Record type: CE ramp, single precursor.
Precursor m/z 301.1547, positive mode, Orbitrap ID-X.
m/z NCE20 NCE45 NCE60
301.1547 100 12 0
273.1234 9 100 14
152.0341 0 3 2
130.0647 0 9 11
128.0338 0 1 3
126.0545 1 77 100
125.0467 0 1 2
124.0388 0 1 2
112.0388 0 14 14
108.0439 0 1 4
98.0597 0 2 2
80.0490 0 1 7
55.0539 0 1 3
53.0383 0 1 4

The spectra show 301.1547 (C17H21N2O3+) as the strongest signal at low energy, with 126.0545 (C6H8NO2+) taking its place at high energy.
Question: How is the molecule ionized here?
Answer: [M+H]+
Question: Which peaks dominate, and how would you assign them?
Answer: 273.1234 C15H17N2O3+; 130.0647 C9H8N+; 126.0545 C6H8NO2+
Question: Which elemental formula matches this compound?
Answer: C17H20N2O3
Question: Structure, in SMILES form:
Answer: CCOc1cn(C)c(C(=O)Nc2ccccc2CC)cc1=O
